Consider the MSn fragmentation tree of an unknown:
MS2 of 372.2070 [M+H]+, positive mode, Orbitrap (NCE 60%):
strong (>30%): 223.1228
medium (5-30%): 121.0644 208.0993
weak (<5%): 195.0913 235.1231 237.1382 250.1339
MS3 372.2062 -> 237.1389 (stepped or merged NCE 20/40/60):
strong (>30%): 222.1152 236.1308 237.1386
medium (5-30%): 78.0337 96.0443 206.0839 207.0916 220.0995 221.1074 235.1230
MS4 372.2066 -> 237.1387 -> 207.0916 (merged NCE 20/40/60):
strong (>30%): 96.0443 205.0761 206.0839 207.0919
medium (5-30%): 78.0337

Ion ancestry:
C24H26N3O+ -(C8H9NO)-> C16H17N2+ -(C2H6)-> C14H11N2+
formula	C24H25N3O
smiles	C(C)c1ccc(-c2nc3ccccn3c2CNCc2ccc(OC)cc2)cc1
name	{[2-(4-ETHYLPHENYL)IMIDAZO[1,2-A]PYRIDIN-3-YL]METHYL}[(4-METHOXYPHENYL)METHYL]AMINE
